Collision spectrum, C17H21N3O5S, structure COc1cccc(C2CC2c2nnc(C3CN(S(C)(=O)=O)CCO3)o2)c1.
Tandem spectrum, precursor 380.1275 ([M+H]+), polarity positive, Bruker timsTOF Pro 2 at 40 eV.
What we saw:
72.045 / 14 (C3H6NO+), 84.045 / 37 (C4H6NO+), 145.065 / 100 (C10H9O+), 147.081 / 10 (C10H11O+), 150.022 / 62 (C4H8NO3S+), 150.066 / 5 (C7H8N3O+), 162.067 / 5 (C8H8N3O+), 164.038 / 9 (C5H10NO3S+), 172.076 / 26, 173.083 / 20, 175.076 / 5, 217.098 / 21 (C12H13N2O2+), 241.097 / 5 (C14H13N2O2+), 243.114 / 11 (C14H15N2O2+), 268.109 / 13 (C15H14N3O2+), 270.125 / 64 (C15H16N3O2+)
CCS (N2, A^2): 192.9
